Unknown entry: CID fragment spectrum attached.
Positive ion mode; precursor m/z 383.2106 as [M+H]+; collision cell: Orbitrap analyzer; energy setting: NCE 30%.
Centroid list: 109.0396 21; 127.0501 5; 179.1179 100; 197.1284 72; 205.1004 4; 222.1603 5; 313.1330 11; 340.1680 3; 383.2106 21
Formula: C18H30N4O3S
Smiles: CCC(CC)n1nc(C(=O)N2CCN(C3CCS(=O)(=O)C3)CC2)cc1C
